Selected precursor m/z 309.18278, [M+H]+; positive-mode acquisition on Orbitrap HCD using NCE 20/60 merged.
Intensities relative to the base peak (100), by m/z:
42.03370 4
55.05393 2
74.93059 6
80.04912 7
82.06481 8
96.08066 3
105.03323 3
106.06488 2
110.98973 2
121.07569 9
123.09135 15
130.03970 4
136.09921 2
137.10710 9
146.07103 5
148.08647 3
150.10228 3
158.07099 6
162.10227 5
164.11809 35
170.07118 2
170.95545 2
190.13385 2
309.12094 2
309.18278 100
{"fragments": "164.11809 C9H14N3+; 123.09135 C7H11N2+; 121.07569 C7H9N2+", "formula": "C17H20N6", "groups": "aniline nitrogen, nitrile, pyridine, piperazine, pyrimidine", "smiles": "Cc1nc(C)c(C)c(N2CCN(c3cnccc3C#N)CC2)n1", "name": "3-[4-(2,5,6-trimethylpyrimidin-4-yl)piperazin-1-yl]pyridine-4-carbonitrile"}
